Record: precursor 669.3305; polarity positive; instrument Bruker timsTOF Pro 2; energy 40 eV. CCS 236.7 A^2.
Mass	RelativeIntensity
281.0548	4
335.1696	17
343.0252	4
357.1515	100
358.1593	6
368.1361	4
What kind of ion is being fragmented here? [2M+H]+
Neutral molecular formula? C17H20F2N4O
